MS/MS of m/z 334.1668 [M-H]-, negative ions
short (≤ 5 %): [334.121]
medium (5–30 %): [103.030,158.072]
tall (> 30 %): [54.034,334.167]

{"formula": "C19H21N5O", "precursor_ion": "C19H20N5O-", "smiles": "c1ccc(-c2cc(CNC(=O)c3cccc(N(C)C)c3)n(C)n2)cn1", "instrument": "Orbitrap ID-X, MSn scans merged into one pseudo-MS2", "collision_energy": "NCE 20/40/45/60 merged"}
